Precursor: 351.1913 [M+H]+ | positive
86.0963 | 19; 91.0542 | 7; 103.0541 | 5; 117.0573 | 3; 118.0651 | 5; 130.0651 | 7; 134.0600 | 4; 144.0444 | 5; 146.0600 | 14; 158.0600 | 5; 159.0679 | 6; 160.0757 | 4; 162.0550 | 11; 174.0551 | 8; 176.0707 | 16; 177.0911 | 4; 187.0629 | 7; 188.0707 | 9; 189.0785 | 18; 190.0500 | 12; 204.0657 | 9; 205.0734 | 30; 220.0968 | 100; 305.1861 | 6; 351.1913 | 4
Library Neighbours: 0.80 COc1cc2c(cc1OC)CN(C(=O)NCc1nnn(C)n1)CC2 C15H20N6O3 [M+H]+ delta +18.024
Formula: C18H26N2O5
Class: Organic acids and derivatives / Carboxylic acids and derivatives
Smiles: COc1cc2c(cc1OC)CN(C(=O)NC(CC(C)C)C(=O)O)CC2
Instrument: Orbitrap ID-X, MSn scans merged into one pseudo-MS2
Collision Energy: stepped or merged NCE 20/30/40/60
